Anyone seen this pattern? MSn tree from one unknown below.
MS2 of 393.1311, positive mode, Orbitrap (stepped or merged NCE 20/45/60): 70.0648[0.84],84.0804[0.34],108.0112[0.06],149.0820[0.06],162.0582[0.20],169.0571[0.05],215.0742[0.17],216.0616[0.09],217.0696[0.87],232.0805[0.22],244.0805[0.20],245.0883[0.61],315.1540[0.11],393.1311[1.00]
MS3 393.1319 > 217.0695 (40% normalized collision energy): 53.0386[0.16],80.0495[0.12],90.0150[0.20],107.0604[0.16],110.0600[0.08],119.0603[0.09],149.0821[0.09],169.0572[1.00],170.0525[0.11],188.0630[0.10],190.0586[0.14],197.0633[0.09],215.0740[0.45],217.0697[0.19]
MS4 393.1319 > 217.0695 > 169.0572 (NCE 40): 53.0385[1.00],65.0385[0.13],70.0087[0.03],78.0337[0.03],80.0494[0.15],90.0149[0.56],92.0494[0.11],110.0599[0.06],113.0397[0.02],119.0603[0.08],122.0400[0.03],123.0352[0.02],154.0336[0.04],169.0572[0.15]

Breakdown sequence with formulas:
C14H20F3N6O2S+ -(C6H12N2O2S)-> C8H8F3N4+ -(FHN2)-> C8H7F2N2+
Q: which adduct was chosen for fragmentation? [M+H]+. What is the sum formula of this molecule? C14H19F3N6O2S. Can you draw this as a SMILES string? Cc1c(NCC2CCCN2S(C)(=O)=O)nn2c(C(F)(F)F)nnc2c1C.
